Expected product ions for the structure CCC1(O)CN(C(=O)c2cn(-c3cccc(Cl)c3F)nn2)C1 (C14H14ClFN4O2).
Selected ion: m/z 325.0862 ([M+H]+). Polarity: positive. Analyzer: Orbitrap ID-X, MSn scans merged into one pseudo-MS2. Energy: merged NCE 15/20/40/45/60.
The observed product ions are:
195.9960 100
168.0011 89
140.9901 45
133.0322 38
84.0806 25 C5H10N+
269.0854 15
106.0213 15
169.0090 12
